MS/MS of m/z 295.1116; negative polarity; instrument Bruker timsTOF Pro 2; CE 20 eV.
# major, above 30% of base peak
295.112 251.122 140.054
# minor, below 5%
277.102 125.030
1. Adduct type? [M-H]-
2. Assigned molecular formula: C14H20N2O3S
3. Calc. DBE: 6
4. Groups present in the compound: carboxylic acid; amide; thiazole
5. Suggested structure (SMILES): CC(NC(=O)C1CC1C(=O)O)c1nc(C(C)(C)C)cs1
